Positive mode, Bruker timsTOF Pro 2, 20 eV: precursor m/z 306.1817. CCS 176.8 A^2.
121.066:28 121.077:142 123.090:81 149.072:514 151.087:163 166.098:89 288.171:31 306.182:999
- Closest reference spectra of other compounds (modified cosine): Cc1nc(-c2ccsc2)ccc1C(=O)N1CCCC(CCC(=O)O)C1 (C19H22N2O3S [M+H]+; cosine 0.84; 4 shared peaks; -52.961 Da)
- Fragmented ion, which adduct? [M+H]+
- Candidate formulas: C9H23N9OS (-0.7 ppm), C16H23N3O3 (+1.6 ppm), C14H28NO4P (-3.8 ppm), C15H28ClNO3 (-4.4 ppm); 15 CHNOPSFCl formulas within 10 ppm
- Anyone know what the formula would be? C16H23N3O3
- What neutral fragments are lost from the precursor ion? H2O (water) to 288.171
- Total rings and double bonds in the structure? 7
- Which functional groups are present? amide; alcohol; pyrazole
- Structural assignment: Cn1ncc(C2CC2)c1C(=O)NC1CC(O)C12CCOCC2
- Compound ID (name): 4-cyclopropyl-N-[(1R,3R)-3-hydroxy-7-oxaspiro[3.5]nonan-1-yl]-1-methyl-1H-pyrazole-5-carboxamide
